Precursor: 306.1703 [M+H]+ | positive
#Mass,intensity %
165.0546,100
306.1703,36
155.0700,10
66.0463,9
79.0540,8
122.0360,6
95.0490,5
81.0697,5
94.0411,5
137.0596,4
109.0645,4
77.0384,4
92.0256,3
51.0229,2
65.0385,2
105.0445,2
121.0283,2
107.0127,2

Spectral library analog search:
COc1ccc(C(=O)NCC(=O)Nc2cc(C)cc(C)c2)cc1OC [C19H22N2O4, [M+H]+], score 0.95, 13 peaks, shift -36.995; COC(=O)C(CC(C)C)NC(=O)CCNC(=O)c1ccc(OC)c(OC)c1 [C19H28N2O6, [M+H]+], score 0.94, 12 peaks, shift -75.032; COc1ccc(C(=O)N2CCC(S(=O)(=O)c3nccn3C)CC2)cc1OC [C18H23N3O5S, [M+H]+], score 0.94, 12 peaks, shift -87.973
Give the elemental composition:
C17H23NO4
Q: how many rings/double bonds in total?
7
Q: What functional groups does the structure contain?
amide; methoxy; benzene ring; morpholine
SMILES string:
COc1ccc(C(=O)N2CCOC3CCCCC32)cc1OC
Instrument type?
Orbitrap ID-X, MSn scans merged into one pseudo-MS2
Collision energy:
merged NCE 20/30/40/60
